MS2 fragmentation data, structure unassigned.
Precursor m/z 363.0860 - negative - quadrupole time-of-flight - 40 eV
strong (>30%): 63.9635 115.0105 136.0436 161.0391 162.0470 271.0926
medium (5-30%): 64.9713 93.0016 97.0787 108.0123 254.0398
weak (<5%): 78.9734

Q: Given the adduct [M-H]-, what is the neutral mass? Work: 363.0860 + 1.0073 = 364.0933 Da.
135 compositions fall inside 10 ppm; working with C14H21FN2O4S2 (+1.6 ppm; RDBE 5).
Working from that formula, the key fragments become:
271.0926 C12H16FN2O2S-, loss of C2H4O2S
162.0470 C5H10N2O2S-, loss of C9H10FO2S
161.0391 C5H9N2O2S-, loss of C9H11FO2S
136.0436 C4H10NO2S-, loss of C10H10FNO2S
108.0123 C2H6NO2S-, loss of C12H14FNO2S
97.0787 C5H9N2-, loss of C9H11FO4S2
63.9635 O2S-, loss of C14H20FN2O2S
Explained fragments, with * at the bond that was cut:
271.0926 *N1CCC(NS(=O)(=O)Cc2ccc(F)cc2)CC1
108.0123 *N(*)S(=O)(=O)CC
97.0787 *NC1CCN(*)CC1
Spectrum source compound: O=S(=O)(Cc1ccc(F)cc1)NC1CCN(S(=O)(=O)CC)CC1, C14H21FN2O4S2.
